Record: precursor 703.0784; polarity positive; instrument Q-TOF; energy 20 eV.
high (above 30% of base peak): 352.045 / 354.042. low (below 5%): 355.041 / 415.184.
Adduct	[2M+H]+
Formula	C13H18ClNO4S2
Precursor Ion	C26H37Cl2N2O8S4+
